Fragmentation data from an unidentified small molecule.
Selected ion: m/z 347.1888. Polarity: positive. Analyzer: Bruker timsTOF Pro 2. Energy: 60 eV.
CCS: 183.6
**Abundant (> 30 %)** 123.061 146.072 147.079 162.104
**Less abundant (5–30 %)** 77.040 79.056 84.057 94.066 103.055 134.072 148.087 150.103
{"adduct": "[M+H]+", "formula": "C18H23FN4O2", "smiles": "Cc1ccc(F)c(CC(=O)NCC2CC(c3nncn3C)CC2O)c1"}
